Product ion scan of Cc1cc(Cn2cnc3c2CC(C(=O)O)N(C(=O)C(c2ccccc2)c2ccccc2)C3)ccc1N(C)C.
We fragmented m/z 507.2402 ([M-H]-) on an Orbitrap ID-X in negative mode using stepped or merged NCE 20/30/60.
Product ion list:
m/z 72.009; 36 (C2H2NO2-) / 120.056; 4 (C6H6N3-) / 167.086; 12 (C13H11-) / 196.087; 11 (C12H10N3-) / 313.166; 100 (C17H21N4O2-) / 315.137; 4 / 463.248; 7 (C30H31N4O-) / 507.238; 14 (C31H31N4O3-)
